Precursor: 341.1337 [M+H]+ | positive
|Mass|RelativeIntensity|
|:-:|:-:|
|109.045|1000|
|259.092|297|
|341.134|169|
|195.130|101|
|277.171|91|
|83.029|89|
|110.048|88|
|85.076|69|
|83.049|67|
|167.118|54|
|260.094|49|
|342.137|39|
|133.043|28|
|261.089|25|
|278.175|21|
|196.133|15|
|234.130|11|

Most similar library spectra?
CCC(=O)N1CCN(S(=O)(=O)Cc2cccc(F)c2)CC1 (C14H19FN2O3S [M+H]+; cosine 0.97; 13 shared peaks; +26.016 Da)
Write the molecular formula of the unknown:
C16H21FN2O3S
What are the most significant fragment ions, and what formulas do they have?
259.092 C11H16FN2O2S+, 167.118 C9H15N2O+, 109.045 C7H6F+, 85.076 C4H9N2+, 83.049 C5H7O+
Q: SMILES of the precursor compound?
O=C(C1CCC1)N1CCN(S(=O)(=O)Cc2cccc(F)c2)CC1
MS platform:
Bruker timsTOF Pro 2
CE:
20/40/60 eV combined
CCS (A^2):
176.2
